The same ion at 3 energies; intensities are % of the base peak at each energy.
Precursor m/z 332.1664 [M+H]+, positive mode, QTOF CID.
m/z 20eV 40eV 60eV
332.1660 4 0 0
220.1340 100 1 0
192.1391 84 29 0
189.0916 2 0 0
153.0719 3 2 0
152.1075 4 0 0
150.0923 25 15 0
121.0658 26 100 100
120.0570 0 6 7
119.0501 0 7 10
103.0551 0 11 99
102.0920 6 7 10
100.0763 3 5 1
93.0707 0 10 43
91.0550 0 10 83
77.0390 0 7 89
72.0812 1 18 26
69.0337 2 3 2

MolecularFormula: C19H22FNO3
Candidate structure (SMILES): CN(CCc1ccccc1O)C(=O)C(C)(C)Oc1ccc(F)cc1
